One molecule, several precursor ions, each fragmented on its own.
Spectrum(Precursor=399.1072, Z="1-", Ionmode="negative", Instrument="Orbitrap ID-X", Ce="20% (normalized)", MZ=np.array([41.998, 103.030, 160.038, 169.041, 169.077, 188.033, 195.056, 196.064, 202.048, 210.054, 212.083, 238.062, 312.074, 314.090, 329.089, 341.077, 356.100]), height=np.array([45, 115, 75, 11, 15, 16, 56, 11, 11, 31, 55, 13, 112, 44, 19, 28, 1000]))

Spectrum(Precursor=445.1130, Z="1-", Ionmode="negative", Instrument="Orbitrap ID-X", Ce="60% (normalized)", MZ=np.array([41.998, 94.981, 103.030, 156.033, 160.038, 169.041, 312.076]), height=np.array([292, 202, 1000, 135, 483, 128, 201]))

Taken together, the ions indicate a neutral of 400.1145 from 399.1072 as [M-H]-, 400.1148 from 445.1130 as [M+HCOO]-.
FORMULA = C20H15F3N4O2
FRAGMENTS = from the [M-H]- precursor, 356.100 C19H13F3N3O-, 312.074 C17H9F3N3-, 195.056 C12H7N2O-, 160.038 C7H5F3N-, 103.030 C6H3N2-
SMILES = N1(c2cccc(C(F)(F)F)c2)C(=O)NC(c2ccc(C#N)nc2)C(C(C)=O)=C1C
